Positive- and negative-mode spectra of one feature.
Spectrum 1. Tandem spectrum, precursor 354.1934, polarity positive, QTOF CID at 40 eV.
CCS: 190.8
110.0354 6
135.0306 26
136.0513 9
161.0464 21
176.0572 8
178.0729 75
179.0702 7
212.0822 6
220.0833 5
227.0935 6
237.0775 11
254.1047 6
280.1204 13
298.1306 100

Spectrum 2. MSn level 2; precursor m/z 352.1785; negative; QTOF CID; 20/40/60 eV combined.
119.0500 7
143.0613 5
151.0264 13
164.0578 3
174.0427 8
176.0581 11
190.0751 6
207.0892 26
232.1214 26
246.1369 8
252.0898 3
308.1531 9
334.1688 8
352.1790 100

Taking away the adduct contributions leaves 353.1861 from 354.1934 as [M+H]+; 353.1858 from 352.1785 as [M-H]-.
1. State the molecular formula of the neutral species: C19H23N5O2
2. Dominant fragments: from the [M-H]- precursor, 334.1688 C19H20N5O-, 308.1531 C17H18N5O-, 246.1369 C12H16N5O-, 232.1214 C11H14N5O-, 176.0581 C7H6N5O-
3. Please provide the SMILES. CC(C)(C)n1ncc2c(=O)[nH]c(N3CCOC(c4ccccc4)C3)nc21
